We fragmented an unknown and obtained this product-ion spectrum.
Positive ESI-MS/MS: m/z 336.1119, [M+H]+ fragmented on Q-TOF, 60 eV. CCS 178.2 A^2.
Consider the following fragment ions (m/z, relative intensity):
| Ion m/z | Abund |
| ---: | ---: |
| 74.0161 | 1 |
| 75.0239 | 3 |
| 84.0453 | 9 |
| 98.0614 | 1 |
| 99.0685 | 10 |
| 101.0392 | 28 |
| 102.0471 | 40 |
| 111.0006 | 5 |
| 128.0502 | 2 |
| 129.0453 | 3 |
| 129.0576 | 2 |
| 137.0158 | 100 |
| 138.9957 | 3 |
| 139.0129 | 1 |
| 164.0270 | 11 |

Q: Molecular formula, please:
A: C16H18ClN3O3
Q: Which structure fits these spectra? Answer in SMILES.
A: CC1OCCN(Cc2coc(-c3cccc(Cl)c3)n2)C1C(N)=O
